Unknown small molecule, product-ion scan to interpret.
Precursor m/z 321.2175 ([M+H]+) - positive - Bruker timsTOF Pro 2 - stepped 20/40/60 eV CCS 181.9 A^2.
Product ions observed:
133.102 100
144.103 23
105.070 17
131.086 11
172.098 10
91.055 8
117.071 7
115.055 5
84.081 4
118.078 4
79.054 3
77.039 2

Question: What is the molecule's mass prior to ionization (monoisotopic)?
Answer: 320.2100
Question: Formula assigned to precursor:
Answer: C18H29N2O3+
Question: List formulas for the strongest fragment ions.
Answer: 144.103 C7H14NO2+; 133.102 C10H13+; 105.070 C8H9+
Question: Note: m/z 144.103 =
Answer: C7H14NO2+
Question: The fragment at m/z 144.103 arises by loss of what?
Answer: C11H15NO
Question: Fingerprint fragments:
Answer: 91.055 = benzyl/tropylium, 77.039 = phenyl
Question: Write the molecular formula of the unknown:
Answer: C18H28N2O3
Question: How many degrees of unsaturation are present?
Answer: 6
Question: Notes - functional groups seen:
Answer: amide, methoxy, benzene ring
Question: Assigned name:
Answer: (2S)-N-[1-(2,3-dimethylphenyl)ethyl]-2-(2-methoxyacetamido)-3-methylbutanamide
Question: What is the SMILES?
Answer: COCC(=O)NC(C(=O)NC(C)c1cccc(C)c1C)C(C)C
